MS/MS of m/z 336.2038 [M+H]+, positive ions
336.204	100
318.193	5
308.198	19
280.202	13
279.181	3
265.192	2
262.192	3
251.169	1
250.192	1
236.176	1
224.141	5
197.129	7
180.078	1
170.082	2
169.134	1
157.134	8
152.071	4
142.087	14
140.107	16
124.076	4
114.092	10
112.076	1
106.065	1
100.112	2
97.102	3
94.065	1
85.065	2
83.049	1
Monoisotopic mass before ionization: 335.1957
Determine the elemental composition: C16H25N5O3
Major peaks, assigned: 318.193 C16H24N5O2+; 157.134 C8H17N2O+; 140.107 C8H14NO+; 124.076 C7H10NO+; 114.092 C6H12NO+
2D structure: C1(=O)NCC(CC)(CC)C1NC(=O)c1cn(C2CCOCC2)nn1
MS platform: Bruker timsTOF Pro 2
CE: 20 eV
CCS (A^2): 185.4
